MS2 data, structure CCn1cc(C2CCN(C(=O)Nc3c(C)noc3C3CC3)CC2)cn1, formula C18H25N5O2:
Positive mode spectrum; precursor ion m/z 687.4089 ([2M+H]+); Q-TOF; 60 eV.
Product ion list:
123.091 (0.08); 161.106 (0.07); 163.120 (0.16); 163.124 (0.40); 177.105 (0.09); 178.100 (0.87); 206.130 (1.00)
